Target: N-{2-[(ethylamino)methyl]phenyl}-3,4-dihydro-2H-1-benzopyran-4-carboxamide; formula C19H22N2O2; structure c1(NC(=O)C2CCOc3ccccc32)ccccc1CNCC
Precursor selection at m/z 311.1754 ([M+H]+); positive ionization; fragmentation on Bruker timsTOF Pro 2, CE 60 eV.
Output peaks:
m/e = 105.070,133.065,106.067,77.038,79.054,103.055,131.050,115.054,91.055,165.070
INTENSITY = 100,39,30,21,18,18,9,5,4,4
ion = C8H9+,C9H9O+,C7H8N+,C6H5+,C6H7+,C8H7+,C9H7O+,C9H7+,C7H7+,-
CCS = 174.4
